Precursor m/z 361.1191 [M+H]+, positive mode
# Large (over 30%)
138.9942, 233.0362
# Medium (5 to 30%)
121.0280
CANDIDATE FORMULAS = C10H18F6N2O5 (-0.5 ppm), C20H21ClO4 (-2.8 ppm), C13H20N4O6S (+4.1 ppm), C11H22F2N4O3S2 (+4.7 ppm); 54 CHNOPSFCl formulas within 5 ppm
FORMULA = C20H21ClO4
FRAGMENTS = 233.0362 C13H10ClO2+; 138.9942 C7H4ClO+; 121.0280 C7H5O2+
CLASS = Benzenoids > Benzene and substituted derivatives > Benzophenones
SMILES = CC(C)OC(=O)C(C)(C)Oc1ccc(C(=O)c2ccc(Cl)cc2)cc1
NAME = fenofibrate
INSTRUMENT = Orbitrap ID-X
COLLISION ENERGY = NCE 30%
